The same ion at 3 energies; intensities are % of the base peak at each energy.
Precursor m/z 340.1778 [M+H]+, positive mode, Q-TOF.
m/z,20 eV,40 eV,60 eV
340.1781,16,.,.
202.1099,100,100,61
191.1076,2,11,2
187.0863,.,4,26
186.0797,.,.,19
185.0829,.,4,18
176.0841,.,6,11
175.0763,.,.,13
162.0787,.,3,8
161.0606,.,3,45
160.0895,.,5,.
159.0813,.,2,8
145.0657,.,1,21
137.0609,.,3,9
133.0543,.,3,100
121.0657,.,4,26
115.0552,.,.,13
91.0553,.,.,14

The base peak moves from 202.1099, C10H12N5+, at the lowest energy to 133.0543, C8H7NO+, at the highest.
FRAGMENTS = 202.1099 C10H12N5+; 191.1076 C12H15O2+; 186.0797 C9H8N5+; 185.0829 C10H9N4+; 175.0763 C11H11O2+; 161.0606 C10H9O2+; 145.0657 C10H9O+; 133.0543 C8H7NO+
FORMULA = C18H21N5O2
SMILES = COc1ccc(C2CCCN2c2ncnc3c2cnn3C)c(OC)c1
